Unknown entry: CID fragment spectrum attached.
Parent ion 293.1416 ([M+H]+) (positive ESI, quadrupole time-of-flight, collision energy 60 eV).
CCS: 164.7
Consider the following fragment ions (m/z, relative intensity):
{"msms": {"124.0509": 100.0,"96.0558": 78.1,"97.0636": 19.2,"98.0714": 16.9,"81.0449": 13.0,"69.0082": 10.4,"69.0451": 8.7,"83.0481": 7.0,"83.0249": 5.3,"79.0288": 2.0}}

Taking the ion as [M+H]+, the neutral mass is 293.1416 - 1.0073 = 292.1343 Da.
Formula: C14H17FN4O2, +2.6 ppm, RDBE 8 (one of 23 candidates at 10 ppm).
Explaining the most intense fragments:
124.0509 C5H6N3O+, loss of C9H12FNO
98.0714 C4H8N3+, loss of C10H10FNO2
96.0558 C4H6N3+, loss of C10H12FNO2
81.0449 C4H5N2+, loss of C10H13FN2O2
69.0082 C2HN2O+, loss of C12H17FN2O
This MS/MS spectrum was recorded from CC(CNC(=O)Nc1ccn(C)n1)Oc1ccccc1F, which has the formula C14H17FN4O2.
